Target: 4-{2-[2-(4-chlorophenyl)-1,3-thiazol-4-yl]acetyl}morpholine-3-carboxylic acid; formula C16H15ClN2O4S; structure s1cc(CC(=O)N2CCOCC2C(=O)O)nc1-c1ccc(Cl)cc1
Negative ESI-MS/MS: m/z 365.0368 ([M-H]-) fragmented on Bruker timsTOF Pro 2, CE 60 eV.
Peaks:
peak_mz rel_int label
68.980 33 C3HS-
70.996 7
84.045 8 C4H6NO-
86.061 2 C4H8NO-
96.976 23
97.011 5
130.051 100 C5H8NO3-
138.004 3 C6H4NOS-
Ion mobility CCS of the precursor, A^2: 256.9
